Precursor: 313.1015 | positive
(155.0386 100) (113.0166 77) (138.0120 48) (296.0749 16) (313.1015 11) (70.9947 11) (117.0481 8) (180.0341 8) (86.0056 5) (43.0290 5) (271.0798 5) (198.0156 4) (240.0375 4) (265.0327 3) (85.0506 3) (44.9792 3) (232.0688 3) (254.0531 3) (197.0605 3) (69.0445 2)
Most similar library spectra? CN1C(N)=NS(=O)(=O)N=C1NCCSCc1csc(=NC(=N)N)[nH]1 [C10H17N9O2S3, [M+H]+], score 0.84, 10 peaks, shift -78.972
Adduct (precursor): [M+H]+
Assigned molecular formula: C10H16N8S2
Q: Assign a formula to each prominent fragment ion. 296.0749 C10H14N7S2+; 155.0386 C5H7N4S+; 138.0120 C5H4N3S+; 117.0481 C4H9N2S+; 113.0166 C4H5N2S+; 86.0056 C3H4NS+; 70.9947 C3H3S+; 43.0290 CH3N2+
In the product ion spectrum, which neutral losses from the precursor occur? H3N (ammonia) to 296.0749
2D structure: CN=C(NC#N)NCCSCc1csc(N=C(N)N)n1
Molecule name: Tiotidine
MS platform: Orbitrap ID-X
CE: merged NCE 20/30/60
